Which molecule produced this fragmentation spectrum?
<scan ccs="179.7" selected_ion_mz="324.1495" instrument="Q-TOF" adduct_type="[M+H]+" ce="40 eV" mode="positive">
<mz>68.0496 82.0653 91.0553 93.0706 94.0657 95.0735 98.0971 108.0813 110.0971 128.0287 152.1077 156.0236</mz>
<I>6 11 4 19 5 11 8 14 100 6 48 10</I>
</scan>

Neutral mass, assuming [M+H]+: 324.1495 - 1.0073 = 323.1422 Da.
36 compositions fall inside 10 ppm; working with C14H21N5O2S (+1.9 ppm; RDBE 7).
Product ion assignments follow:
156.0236 C5H6N3OS+, loss of C9H16N2O
152.1077 C9H14NO+, loss of C5H8N4OS
110.0971 C7H12N+, loss of C7H10N4O2S
108.0813 C7H10N+, loss of C7H12N4O2S
98.0971 C6H12N+, loss of C8H10N4O2S
95.0735 C6H9N+, loss of C8H13N4O2S
82.0653 C5H8N+, loss of C9H14N4O2S
We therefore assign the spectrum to Cc1nnc(SC(C)c2ncc(C(C)(C)C)o2)n1CC(N)=O, a compound of formula C14H21N5O2S.
